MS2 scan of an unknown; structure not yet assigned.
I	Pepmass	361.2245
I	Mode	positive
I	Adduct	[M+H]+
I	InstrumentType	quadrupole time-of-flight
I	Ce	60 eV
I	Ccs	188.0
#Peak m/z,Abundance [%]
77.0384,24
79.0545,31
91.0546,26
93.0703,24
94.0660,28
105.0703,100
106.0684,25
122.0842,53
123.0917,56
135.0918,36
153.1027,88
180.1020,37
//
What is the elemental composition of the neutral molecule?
C19H28N4O3
Structure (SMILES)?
COC1C2CC3CN(C(=O)NCC4CCOC4c4ccnn4C)C1C3C2
